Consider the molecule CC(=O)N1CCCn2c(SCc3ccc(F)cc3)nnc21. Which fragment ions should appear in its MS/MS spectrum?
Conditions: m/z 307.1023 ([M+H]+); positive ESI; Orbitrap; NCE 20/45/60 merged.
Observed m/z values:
{307.1019, 100}(C14H16FN4OS+) {109.0446, 68}(C7H6F+) {156.0462, 53}(C5H8N4S+) {265.0916, 24}(C12H14FN4S+) {198.0569, 14}(C7H10N4OS+)
{169.0542, 3}(C6H9N4S+) {155.0384, 3}(C5H7N4S+) {96.0553, 3}(C4H6N3+) {97.0631, 2}(C4H7N3+)
